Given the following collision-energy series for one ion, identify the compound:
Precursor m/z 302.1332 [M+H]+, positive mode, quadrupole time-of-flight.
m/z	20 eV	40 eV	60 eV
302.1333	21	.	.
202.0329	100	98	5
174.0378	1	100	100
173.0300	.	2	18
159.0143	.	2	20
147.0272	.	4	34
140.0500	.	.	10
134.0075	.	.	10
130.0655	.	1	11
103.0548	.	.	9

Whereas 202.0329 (C11H8NOS+) is the most intense fragment under gentle conditions, 174.0378 (C10H8NS+) prevails under harsh ones.
Which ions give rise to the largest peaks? 202.0329 C11H8NOS+, 174.0378 C10H8NS+, 173.0300 C10H7NS+, 159.0143 C9H5NS+, 130.0655 C9H8N+. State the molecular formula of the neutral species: C16H19N3OS. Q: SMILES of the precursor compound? Cc1csc(-c2ccc(C(=O)N3CCN(C)CC3)cc2)n1.
